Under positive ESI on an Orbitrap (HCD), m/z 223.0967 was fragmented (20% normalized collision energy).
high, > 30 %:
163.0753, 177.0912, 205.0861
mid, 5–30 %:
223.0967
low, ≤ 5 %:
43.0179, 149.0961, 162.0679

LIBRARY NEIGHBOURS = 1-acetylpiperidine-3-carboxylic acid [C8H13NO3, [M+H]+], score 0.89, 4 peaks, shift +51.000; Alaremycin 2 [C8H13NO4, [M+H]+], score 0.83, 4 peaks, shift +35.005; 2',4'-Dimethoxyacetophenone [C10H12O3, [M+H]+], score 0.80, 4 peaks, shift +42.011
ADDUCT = [M+H]+
NEUTRAL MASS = 222.0892
CANDIDATE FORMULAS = C12H14O4 (+1.0 ppm), C10H16F2OS (+1.9 ppm), C9H15FO5 (-4.2 ppm), C7H15ClN4O2 (+4.8 ppm)
FORMULA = C12H14O4
CLASS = Organoheterocyclic compounds > Azaphilones
SMILES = CC1=CC2=C(C)C(=O)C(C)(O)C(O)C2=CO1
NAME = (7R,8R)-7,8-dihydroxy-3,5,7-trimethyl-8H-isochromen-6-one
